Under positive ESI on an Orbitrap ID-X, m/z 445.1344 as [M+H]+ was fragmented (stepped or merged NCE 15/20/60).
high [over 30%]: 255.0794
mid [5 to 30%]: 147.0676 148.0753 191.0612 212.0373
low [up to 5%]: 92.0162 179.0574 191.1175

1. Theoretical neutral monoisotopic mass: 444.1268
2. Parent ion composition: C21H22FN4O4S+
3. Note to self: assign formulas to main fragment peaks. 255.0794 C11H15N2O3S+, 212.0373 C9H10NO3S+, 148.0753 C9H10NO+
4. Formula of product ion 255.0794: C11H15N2O3S+
5. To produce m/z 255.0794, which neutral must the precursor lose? C10H7FN2O
6. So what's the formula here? C21H21FN4O4S
7. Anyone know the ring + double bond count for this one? 13
8. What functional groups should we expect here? amide; sulfonamide; benzene ring; aryl fluoride
9. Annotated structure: CN(C)S(=O)(=O)c1ccc(C(=O)NCCOc2ccc(-c3ccc(F)cc3)nn2)cc1
